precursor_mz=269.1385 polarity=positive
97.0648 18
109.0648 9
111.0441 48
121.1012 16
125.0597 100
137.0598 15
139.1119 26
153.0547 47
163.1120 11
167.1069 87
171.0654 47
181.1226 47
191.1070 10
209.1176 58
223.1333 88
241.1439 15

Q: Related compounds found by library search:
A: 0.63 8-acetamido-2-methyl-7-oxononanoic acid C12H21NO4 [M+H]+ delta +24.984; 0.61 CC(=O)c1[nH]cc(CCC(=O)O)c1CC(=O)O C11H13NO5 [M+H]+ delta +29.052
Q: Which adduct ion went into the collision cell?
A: [M+H-H2O]+
Q: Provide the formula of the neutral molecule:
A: C14H22O6
Q: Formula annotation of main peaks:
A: 223.1333 C13H19O3+; 209.1176 C12H17O3+; 181.1226 C11H17O2+; 171.0654 C8H11O4+; 167.1069 C10H15O2+; 153.0547 C8H9O3+; 125.0597 C7H9O2+; 111.0441 C6H7O2+
Q: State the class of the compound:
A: Fatty Acyls / Fatty alcohols
Q: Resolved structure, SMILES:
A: CC1(O)OC(=O)C(CC(=O)C(C)(CC)C(=O)OC)C1C
Q: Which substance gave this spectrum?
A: methyl 2-ethyl-4-[(3R,4R,5S)-5-hydroxy-4,5-dimethyl-2-oxooxolan-3-yl]-2-methyl-3-oxobutanoate
Q: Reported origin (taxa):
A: Curvularia spicifera
Q: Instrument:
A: Orbitrap ID-X
Q: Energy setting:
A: 20% (normalized)
